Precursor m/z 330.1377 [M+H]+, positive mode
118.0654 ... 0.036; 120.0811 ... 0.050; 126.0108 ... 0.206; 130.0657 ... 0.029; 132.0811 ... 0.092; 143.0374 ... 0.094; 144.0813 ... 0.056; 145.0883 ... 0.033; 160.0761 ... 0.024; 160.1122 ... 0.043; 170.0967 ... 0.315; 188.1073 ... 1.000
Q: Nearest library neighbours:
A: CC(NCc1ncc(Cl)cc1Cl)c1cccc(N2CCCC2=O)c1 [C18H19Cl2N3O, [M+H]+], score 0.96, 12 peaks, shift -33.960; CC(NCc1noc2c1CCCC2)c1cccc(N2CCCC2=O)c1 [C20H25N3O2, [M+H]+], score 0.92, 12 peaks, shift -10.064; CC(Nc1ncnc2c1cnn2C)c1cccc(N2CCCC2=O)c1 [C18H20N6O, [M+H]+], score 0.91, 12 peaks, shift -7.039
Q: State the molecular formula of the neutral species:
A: C18H20ClN3O
Q: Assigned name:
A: 1-[3-(1-{[(5-chloropyridin-2-yl)methyl]amino}ethyl)phenyl]pyrrolidin-2-one
Q: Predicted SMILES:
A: C1(=O)CCCN1c1cccc(C(C)NCc2ccc(Cl)cn2)c1
Q: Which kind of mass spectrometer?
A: Bruker timsTOF Pro 2
Q: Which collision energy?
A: 40 eV
Q: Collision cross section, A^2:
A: 175.2
